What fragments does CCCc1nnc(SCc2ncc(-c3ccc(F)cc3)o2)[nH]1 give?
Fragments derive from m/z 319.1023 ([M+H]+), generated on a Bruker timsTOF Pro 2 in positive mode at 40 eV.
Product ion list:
TALL (over 30%): 121.045. MEDIUM (5 to 30%): 176.051 [C10H7FNO+] 101.039. SHORT (up to 5%): 123.024.
CCS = 177.3
